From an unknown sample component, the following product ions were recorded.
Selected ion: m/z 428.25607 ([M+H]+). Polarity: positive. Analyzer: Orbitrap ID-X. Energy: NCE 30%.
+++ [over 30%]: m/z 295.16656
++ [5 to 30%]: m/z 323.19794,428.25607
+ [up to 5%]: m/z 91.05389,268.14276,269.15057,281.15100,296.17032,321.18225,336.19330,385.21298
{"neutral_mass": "427.2484", "precursor_ion": "C25H30N7+", "fragments": "323.19794 C18H23N6+; 295.16656 C16H19N6+; 269.15057 C14H17N6+; 268.14276 C14H16N6+", "diagnostic_ions": "91.05389 = benzyl/tropylium", "formula": "C25H29N7", "rdbe": "15", "groups": "tertiary amine; aniline nitrogen; benzene ring; piperazine; pyrazole; pyrimidine", "name": "6-(4-benzylpiperazin-1-yl)-N-(3,4-dimethylphenyl)-1-methyl-1H-pyrazolo[3,4-d]pyrimidin-4-amine", "smiles": "c1cc(C)c(C)cc1Nc1nc(N2CCN(Cc3ccccc3)CC2)nc2c1cnn2C"}
